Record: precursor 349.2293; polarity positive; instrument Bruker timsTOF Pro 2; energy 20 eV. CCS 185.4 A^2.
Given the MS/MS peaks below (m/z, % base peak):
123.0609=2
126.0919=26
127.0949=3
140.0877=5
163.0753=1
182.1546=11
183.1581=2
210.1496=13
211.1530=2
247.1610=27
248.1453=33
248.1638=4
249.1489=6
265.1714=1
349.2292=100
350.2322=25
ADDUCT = [M+H]+
FORMULA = C20H29FN2O2
SMILES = CC(C)(C)C(=O)NC1CCC(C(=O)NCCc2cccc(F)c2)CC1
